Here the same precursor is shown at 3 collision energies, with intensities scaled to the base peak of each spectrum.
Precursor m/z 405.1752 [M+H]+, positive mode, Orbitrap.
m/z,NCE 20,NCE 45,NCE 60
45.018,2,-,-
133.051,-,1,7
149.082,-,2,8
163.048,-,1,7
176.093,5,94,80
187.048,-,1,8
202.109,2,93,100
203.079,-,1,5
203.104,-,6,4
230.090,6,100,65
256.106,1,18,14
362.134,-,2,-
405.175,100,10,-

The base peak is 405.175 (C18H20F3N8+) when the collision energy is low and 202.109 (C10H12N5+) when it is high.
Fragments	256.106 C12H13F3N3+; 230.090 C10H11F3N3+; 202.109 C10H12N5+; 176.093 C8H10N5+
Formula	C18H19F3N8
Smiles	Cn1cnc2c(N3CCN(c4cc(C(F)(F)F)nc(C5CC5)n4)CC3)ncnc21
Name	6-{4-[2-cyclopropyl-6-(trifluoromethyl)pyrimidin-4-yl]piperazin-1-yl}-9-methyl-9H-purine
